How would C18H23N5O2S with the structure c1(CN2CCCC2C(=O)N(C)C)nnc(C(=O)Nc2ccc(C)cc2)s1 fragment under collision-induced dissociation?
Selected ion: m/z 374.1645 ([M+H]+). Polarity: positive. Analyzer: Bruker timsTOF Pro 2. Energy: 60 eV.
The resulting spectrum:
160.0763:5 155.1172:4[C8H15N2O+] 146.0607:24 142.0657:8 135.0270:44 133.0527:4 126.0911:3[C7H12NO+] 118.0657:7[C8H8N+] 115.0544:3 109.0763:7[C6H9N2+] 91.0545:4[C7H7+] 84.0803:4[C5H10N+] 82.0654:100[C5H8N+] 80.0497:4[C5H6N+] 72.0446:7[C3H6NO+] 67.0418:5[C4H5N+]
CCS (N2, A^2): 197.8
